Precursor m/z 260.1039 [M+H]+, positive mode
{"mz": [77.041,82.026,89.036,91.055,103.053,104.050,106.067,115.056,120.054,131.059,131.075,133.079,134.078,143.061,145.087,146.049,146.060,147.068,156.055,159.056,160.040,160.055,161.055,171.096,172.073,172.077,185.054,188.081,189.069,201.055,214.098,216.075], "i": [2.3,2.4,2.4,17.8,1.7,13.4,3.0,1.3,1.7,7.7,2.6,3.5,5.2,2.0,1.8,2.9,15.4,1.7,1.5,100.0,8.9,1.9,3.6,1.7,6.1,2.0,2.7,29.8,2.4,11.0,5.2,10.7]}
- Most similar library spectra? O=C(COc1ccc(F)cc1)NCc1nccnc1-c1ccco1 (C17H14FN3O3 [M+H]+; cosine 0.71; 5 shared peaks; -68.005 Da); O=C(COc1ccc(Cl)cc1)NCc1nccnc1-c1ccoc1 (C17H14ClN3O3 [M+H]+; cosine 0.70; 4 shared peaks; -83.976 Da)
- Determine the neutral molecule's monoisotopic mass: 259.0957
- Elemental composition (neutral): C13H13N3O3
- Structure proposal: Cc1ccc(-c2noc(C3NC(=O)OC3C)n2)cc1
- Which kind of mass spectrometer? Bruker timsTOF Pro 2
- CE: 40 eV
- Collision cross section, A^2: 153.7
